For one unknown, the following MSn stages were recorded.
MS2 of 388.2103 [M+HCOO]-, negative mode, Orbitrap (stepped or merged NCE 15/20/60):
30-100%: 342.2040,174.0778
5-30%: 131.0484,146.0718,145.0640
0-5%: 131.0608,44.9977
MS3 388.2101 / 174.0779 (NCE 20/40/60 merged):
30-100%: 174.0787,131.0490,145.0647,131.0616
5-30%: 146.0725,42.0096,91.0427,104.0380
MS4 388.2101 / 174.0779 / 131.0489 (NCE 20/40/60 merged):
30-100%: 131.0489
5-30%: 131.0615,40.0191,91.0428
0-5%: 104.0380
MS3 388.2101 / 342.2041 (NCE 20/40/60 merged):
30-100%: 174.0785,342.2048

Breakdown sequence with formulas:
C18H26N7O3-, minus C10H18N2O3 gives C8H8N5-, minus CH3N2 gives C7H5N3-
C18H26N7O3-, minus CH2O2 gives C17H24N7O-
Which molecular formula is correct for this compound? C17H25N7O. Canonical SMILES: c1c(NC(=O)NCCN2CCC(C)CC2)cccc1-n1nnnc1C.
